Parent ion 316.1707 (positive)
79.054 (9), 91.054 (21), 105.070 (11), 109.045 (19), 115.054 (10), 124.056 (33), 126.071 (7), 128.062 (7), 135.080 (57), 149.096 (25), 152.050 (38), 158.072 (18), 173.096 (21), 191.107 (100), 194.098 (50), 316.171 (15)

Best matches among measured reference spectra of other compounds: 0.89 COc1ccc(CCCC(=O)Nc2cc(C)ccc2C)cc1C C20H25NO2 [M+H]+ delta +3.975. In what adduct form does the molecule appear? [M+H]+. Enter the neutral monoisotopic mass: 315.1635. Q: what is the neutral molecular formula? C19H22FNO2. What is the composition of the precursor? C19H23FNO2+. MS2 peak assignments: 194.098 C11H13FNO+; 191.107 C12H15O2+; 173.096 C12H13O+; 152.050 C8H7FNO+; 149.096 C10H13O+; 135.080 C9H11O+; 124.056 C7H7FN+; 91.054 C7H7+. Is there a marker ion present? 109.045 = fluorobenzyl, 91.054 = benzyl/tropylium. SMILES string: COc1ccc(CCCC(=O)Nc2cccc(F)c2C)c(C)c1. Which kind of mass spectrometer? Orbitrap ID-X, MSn scans merged into one pseudo-MS2. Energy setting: NCE 15/20/40/60 merged.
